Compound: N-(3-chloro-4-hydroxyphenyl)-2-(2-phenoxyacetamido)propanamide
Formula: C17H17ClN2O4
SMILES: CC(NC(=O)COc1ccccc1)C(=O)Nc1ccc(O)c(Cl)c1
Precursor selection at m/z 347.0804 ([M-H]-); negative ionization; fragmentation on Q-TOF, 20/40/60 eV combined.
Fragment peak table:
Peak m/z = 92.051; 93.035; 106.030; 110.025; 142.007; 149.073; 154.007; 164.072; 167.985; 177.067; 200.012; 211.029; 213.044; 253.039; 289.075; 347.081
rel. int. = 0.045; 0.719; 0.046; 0.039; 0.138; 0.049; 0.089; 0.058; 0.118; 0.092; 0.069; 0.151; 0.667; 0.417; 0.096; 1.000
